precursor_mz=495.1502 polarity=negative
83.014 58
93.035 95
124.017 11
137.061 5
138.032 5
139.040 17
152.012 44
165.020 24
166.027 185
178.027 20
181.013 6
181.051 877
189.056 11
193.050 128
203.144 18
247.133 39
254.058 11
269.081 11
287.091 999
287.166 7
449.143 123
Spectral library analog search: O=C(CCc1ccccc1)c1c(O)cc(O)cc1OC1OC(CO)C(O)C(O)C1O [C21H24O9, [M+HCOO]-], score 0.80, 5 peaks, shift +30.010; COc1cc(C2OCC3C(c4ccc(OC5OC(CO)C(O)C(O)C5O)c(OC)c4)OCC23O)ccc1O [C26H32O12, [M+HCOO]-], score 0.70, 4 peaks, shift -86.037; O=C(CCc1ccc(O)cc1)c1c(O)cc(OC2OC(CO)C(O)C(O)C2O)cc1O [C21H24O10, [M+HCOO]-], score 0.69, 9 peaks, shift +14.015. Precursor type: [M+HCOO]-. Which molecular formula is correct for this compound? C22H26O10. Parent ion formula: C23H27O12-. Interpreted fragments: 449.143 C22H25O10-; 193.050 C10H9O4-; 181.051 C9H9O4-; 166.027 C8H6O4-; 152.012 C7H4O4-; 93.035 C6H5O-; 83.014 C4H3O2-. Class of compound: Flavonoid glycosides. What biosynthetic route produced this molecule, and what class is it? Shikimates and Phenylpropanoids / Flavonoids. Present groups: ketone, phenol, alcohol, methoxy, glycoside, benzene ring. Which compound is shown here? 4-Methoxyphlorizin. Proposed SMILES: C1(O)C(O)C(CO)OC(Oc2cc(O)cc(O)c2C(=O)CCc2ccc(OC)cc2)C1O. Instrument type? Orbitrap ID-X. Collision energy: stepped or merged NCE 15/20/60.
